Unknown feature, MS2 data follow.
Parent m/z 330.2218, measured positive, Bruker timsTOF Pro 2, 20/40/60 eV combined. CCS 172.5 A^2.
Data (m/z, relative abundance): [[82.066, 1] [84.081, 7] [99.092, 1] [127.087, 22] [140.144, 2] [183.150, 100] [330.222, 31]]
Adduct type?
[M+H]+
Elemental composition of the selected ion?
C16H32N3O2S+
Looking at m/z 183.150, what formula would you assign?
C10H19N2O+
From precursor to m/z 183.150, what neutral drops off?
C6H13NOS
Suggest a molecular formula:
C16H31N3O2S
What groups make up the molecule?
tertiary amine; urea; pyrrolidine
What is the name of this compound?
6-methyl-N-{[(2R)-1-(2-methylpropyl)pyrrolidin-2-yl]methyl}-1-oxo-1lambda4,4-thiazepane-4-carboxamide
Give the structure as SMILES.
CC(C)CN1CCCC1CNC(=O)N1CCS(=O)CC(C)C1
